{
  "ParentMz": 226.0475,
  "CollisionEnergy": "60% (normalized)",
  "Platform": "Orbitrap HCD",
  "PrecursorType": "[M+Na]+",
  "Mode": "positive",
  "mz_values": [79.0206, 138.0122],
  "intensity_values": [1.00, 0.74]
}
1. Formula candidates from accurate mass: C11H9NO3 (+0.2 ppm), C9H11F2NS (+1.2 ppm), C6H12F3NOS (-4.4 ppm), C6H10ClN5O (+4.4 ppm)
2. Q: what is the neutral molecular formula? C11H9NO3
